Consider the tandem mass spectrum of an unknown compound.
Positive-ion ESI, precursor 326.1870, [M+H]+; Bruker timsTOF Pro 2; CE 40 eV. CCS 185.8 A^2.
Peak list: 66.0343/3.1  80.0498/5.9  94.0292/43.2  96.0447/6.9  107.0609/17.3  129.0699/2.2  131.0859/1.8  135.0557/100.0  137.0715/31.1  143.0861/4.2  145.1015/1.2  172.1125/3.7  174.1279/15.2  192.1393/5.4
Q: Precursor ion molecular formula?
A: C19H24N3O2+
Q: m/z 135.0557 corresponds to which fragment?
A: C7H7N2O+
Q: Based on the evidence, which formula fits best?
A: C19H23N3O2
Q: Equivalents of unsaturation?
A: 10
Q: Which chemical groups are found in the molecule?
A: amide; alcohol; benzene ring; piperidine; pyrimidine
Q: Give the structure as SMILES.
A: Cc1ncc(C(=O)N2CCC(c3ccccc3CO)CC2)c(C)n1
Q: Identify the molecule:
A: {2-[1-(2,4-dimethylpyrimidine-5-carbonyl)piperidin-4-yl]phenyl}methanol
